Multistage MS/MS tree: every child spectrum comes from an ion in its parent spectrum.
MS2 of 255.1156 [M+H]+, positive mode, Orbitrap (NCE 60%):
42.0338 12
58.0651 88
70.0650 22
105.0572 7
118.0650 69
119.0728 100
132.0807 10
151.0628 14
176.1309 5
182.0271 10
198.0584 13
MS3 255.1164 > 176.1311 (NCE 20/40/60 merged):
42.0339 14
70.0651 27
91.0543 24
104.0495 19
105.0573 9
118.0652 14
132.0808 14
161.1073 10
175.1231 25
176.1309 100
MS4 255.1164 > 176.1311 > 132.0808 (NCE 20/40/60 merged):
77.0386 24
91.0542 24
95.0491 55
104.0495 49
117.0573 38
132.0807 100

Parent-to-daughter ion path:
C12H19N2O2S+ -(CH3O2S)-> C11H16N2+ -(C2H6N)-> C9H10N+
FORMULA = C12H18N2O2S
SMILES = CN1CCN(c2ccc(S(C)(=O)=O)cc2)CC1
